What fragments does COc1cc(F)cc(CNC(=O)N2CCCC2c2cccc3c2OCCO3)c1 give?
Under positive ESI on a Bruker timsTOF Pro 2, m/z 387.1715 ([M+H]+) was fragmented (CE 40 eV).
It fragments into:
70.066;9 C4H8N+, 117.071;6, 139.057;9 C8H8FO+
145.065;5 C10H9O+, 149.060;5 C9H9O2+, 174.069;9
189.092;100, 206.119;4
